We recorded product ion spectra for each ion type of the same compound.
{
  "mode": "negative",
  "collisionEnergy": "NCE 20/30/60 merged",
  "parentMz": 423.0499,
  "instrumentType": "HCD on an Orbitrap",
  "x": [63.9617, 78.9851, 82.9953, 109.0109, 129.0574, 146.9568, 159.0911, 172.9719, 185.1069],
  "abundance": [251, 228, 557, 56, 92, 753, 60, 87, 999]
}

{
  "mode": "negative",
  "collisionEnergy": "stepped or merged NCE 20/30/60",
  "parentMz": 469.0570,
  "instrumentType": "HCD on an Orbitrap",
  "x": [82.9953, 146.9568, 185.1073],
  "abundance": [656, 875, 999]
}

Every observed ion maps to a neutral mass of 424.0572 from 423.0499 as [M-H]-; 424.0588 from 469.0570 as [M+HCOO]-.
1. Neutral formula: C18H20N2O4S3
2. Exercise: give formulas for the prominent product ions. from the [M-H]- precursor, 185.1069 C12H13N2-; 146.9568 C4H3O2S2-; 82.9953 C4H3S-; 78.9851 CH3O2S-; 63.9617 O2S-
3. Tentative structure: O=S(=O)(c1cccs1)C1CS(=O)(=O)CC1NCCc1c[nH]c2ccccc12
